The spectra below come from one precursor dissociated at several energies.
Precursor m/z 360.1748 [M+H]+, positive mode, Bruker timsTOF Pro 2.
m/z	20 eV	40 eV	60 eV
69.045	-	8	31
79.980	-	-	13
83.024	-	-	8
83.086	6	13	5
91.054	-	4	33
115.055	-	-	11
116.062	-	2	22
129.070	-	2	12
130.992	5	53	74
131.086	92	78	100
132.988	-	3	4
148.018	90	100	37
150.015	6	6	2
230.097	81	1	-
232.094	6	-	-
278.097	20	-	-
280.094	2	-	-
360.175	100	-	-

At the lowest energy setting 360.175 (C19H26N3O2S+) is the base peak; at the highest, 131.086 (C10H11+) is.
1. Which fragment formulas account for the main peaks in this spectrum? 278.097 C13H16N3O2S+; 131.086 C10H11+; 130.992 C3H3N2O2S+; 129.070 C10H9+; 116.062 C9H8+; 115.055 C9H7+; 91.054 C7H7+; 83.086 C6H11+
2. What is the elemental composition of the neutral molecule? C19H25N3O2S
3. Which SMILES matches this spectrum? Cc1ccc2c(c1)CCC2NS(=O)(=O)c1cnn(C2CCCCC2)c1
